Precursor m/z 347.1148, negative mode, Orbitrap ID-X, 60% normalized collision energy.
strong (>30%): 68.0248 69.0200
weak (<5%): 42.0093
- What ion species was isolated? [M+Cl]-
- Neutral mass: 312.1447
- Formula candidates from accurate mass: C13H29ClN2S2 (-2.1 ppm), C14H16N8O (+2.2 ppm), C13H20F4N2O2 (-2.2 ppm), C13H21ClN6O (-3.6 ppm); 18 CHNOPSFCl formulas within 5 ppm
- Which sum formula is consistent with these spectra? C14H16N8O
- What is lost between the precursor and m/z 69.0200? C13H15ClN4O
- What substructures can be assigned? amide, benzene ring
- SMILES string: C(CC(=O)Nc1ccc(Cn2cncn2)cc1)Cn1cnnn1
